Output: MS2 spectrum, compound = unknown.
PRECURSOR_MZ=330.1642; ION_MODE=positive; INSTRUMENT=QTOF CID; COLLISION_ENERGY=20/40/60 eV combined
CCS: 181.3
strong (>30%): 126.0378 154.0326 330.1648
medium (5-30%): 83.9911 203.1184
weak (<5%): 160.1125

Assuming [M+H]+, what neutral mass results? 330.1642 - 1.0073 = 329.1569 Da.
Formula: C18H23N3OS, +2.2 ppm, RDBE 9 (one of 39 candidates at 10 ppm).
Taking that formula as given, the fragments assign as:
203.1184 C12H15N2O+, loss of C6H9NS
160.1125 C11H14N+, loss of C7H10N2OS
154.0326 C7H8NOS+, loss of C11H16N2
126.0378 C6H8NS+, loss of C12H16N2O
83.9911 C3H2NS+, loss of C15H22N2O
The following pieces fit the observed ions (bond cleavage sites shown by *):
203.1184 *C(=O)N1CCC(Cc2ccccn2)CC1
160.1125 *CCC(CC*)Cc1ccccn1
154.0326 *C(=O)c1cnc(C(C)C)s1
126.0378 *c1cnc(C(C)C)s1
Structure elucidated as C1CC(Cc2ccccn2)CCN1C(=O)c1cnc(C(C)C)s1; its formula is C18H23N3OS.
